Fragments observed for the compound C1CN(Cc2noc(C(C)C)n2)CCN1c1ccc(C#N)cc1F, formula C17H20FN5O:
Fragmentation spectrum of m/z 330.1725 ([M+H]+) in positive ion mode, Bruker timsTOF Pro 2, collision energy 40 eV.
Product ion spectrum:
high: 147.0360	175.0673	203.0862	218.1095 | mid: 70.0661	163.0668	188.0636	202.0781 | low: 82.0660	134.0405	155.0609	160.0438	161.0517	187.0673	190.0788	216.0941	217.1008
